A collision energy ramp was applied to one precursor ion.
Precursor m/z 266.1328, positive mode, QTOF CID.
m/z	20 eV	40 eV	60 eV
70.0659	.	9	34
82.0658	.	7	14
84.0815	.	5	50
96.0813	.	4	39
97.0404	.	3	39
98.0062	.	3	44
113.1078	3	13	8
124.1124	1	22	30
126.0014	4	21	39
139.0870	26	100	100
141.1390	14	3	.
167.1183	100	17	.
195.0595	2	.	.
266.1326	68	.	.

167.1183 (C9H15N2O+) rules the low-energy spectrum, and 139.0870 (C7H11N2O+) rules the high-energy one.
1. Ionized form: [M+H]+
2. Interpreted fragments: 167.1183 C9H15N2O+; 141.1390 C8H17N2+; 139.0870 C7H11N2O+; 126.0014 C5H4NOS+; 124.1124 C8H14N+; 113.1078 C6H13N2+; 98.0062 C4H4NS+; 97.0404 C4H5N2O+
3. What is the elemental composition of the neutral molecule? C13H19N3OS
4. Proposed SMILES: O=C(Nc1ccsc1)N1CCC(N2CCCC2)C1
